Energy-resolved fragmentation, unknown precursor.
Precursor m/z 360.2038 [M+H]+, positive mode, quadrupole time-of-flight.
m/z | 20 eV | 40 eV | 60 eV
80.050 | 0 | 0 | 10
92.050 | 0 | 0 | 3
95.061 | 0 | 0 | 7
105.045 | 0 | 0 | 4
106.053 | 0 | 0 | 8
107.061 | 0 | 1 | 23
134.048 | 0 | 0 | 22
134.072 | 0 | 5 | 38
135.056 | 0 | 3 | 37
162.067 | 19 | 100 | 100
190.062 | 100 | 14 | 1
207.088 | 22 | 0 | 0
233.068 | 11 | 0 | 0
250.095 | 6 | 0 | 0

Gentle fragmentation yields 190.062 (C9H8N3O2+) as the main ion, while stronger fragmentation makes 162.067 (C8H8N3O+) the main ion.
1. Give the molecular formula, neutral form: C18H25N5O3
2. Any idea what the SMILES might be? Cc1nn(CC(=O)NC(=O)NC2CCCC(C)C2C)c(=O)c(C#N)c1C
